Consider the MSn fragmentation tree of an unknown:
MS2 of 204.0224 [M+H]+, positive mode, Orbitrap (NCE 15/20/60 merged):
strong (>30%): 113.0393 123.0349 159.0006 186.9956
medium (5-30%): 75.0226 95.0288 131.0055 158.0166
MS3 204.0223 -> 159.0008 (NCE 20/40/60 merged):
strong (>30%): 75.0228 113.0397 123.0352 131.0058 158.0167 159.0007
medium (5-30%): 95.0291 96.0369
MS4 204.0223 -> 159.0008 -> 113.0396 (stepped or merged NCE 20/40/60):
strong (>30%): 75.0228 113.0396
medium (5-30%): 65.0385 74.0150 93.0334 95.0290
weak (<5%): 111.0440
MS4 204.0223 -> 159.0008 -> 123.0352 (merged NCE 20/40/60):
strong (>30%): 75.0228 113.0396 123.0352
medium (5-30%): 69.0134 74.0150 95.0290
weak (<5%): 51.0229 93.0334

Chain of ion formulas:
C8H8ClFNO2+ -(CH3NO)-> C7H5ClFO+
FORMULA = C8H7ClFNO2
SMILES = c1(F)cc(C(N)C(=O)O)ccc1Cl
NAME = 4-Chloro-3-fluoro-DL-phenylglycine
